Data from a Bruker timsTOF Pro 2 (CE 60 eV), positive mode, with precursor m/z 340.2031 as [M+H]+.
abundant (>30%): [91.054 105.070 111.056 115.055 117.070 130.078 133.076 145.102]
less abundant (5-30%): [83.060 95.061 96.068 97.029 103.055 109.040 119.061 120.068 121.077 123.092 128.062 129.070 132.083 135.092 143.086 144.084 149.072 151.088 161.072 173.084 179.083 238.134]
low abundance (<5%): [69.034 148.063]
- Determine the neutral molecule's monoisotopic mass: 339.1947
- Determine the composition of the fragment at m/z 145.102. C11H13+
- What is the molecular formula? C20H25N3O2
- Double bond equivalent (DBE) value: 10
- What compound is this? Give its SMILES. Cn1ccnc1C1OCCC1C(=O)N1Cc2ccccc2C(C)(C)C1
